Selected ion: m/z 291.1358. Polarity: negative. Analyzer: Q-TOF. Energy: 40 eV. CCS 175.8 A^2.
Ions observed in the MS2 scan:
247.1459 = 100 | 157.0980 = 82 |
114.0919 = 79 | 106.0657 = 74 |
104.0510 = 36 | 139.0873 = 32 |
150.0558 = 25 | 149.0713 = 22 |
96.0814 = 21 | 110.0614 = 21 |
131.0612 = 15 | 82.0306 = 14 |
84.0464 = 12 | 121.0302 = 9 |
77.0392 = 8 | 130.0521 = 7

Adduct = [M-H]-
Neutral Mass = 292.1423
Formula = C15H20N2O4
Precursor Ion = C15H19N2O4-
Smiles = C(NC(=O)NC1CCCOCC1)c1ccc(C(=O)O)cc1
